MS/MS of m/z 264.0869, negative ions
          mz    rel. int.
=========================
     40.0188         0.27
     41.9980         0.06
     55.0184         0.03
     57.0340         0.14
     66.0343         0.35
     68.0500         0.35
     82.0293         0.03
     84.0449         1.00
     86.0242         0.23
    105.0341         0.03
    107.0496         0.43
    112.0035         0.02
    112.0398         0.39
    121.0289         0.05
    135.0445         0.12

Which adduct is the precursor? [M-H]-
Which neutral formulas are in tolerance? C8H16ClN5O3 (0.0 ppm), C8H15F4NO4 (+1.7 ppm), C13H15NO5 (-3.2 ppm); 7 CHNOPSFCl formulas within 5 ppm
Candidate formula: C13H15NO5
Structural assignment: O=C(O)C1COCCN1C(=O)OCc1ccccc1
MS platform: Orbitrap ID-X
Which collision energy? NCE 60%
